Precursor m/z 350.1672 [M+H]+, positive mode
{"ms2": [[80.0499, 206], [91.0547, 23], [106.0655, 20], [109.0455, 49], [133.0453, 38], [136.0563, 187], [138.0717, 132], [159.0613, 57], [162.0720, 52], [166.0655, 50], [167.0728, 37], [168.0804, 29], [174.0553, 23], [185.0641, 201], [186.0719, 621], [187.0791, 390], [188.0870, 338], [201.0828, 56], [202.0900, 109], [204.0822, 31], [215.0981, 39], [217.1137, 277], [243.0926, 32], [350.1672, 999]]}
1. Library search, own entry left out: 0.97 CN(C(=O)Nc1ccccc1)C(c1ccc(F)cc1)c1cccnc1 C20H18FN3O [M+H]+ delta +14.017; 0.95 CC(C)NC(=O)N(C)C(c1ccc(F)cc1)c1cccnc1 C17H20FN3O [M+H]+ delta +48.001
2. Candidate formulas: C15H25ClF5N (+1.0 ppm), C21H20FN3O (+2.5 ppm), C21H23N3S (-3.9 ppm), C20H28ClNS (-9.1 ppm); 50 CHNOPSFCl formulas within 10 ppm
3. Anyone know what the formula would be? C21H20FN3O
4. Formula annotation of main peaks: 188.0870 C12H11FN+; 187.0791 C12H10FN+; 186.0719 C12H9FN+
5. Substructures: urea; benzene ring; pyridine; aryl fluoride
6. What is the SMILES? Cc1ccccc1NC(=O)N(C)C(c1ccc(F)cc1)c1cccnc1
7. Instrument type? Bruker timsTOF Pro 2
8. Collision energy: 20/40/60 eV combined
9. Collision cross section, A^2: 188.6
